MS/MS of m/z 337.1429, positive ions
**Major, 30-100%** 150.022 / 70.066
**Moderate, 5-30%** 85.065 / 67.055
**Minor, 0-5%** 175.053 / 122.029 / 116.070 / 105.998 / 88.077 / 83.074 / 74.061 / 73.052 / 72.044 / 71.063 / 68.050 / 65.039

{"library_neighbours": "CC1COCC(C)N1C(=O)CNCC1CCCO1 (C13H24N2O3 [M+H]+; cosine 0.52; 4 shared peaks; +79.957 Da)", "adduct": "[M+H]+", "formula": "C13H24N2O6S", "fragments": "150.022 C4H8NO3S+; 70.066 C4H8N+; 67.055 C5H7+", "diagnostic_ions": "70.066 = pyrrolinium (proline/pyrrolidine immonium)", "smiles": "COCCN(C1CCOCC1)S(=O)(=O)N1CCCC1C(=O)O", "name": "1-[(2-methoxyethyl)(oxan-4-yl)sulfamoyl]pyrrolidine-2-carboxylic acid", "instrument": "Bruker timsTOF Pro 2", "collision_energy": "60 eV", "ccs": "168.2"}
